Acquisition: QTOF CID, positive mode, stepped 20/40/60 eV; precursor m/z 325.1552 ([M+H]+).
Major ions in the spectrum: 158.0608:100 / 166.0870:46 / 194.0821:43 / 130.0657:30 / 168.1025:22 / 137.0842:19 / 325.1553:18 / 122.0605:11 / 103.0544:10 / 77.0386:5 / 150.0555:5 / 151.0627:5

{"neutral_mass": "324.1474", "precursor_ion": "C19H21N2O3+", "fragments": "194.0821 C10H12NO3+; 166.0870 C9H12NO2+; 158.0608 C10H8NO+", "diagnostic_ions": "130.0657 = indolylmethyl (quinolinium), 77.0386 = phenyl", "formula": "C19H20N2O3", "rdbe": "11", "groups": "amide; methoxy; benzene ring; indole", "smiles": "O(C)c1cc(N(C)C(=O)c2c(C)[nH]c3ccccc23)ccc1OC", "name": "N-(3,4-dimethoxyphenyl)-N,2-dimethyl-1H-indole-3-carboxamide"}
